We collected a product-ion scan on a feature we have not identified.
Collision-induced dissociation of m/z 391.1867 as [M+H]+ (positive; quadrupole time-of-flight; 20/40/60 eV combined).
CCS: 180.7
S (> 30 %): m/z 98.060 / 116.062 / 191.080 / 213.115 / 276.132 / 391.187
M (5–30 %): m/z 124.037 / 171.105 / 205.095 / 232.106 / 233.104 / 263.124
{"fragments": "276.132 C12H17F3N3O+; 213.115 C9H14FN4O+; 98.060 C5H8NO+", "formula": "C16H22F4N6O", "groups": "tertiary amine, morpholine, pyrazole, trifluoromethyl", "smiles": "Cc1nn(CC(F)(F)F)c(C)c1C1COCCN1Cc1ncnn1CCF"}
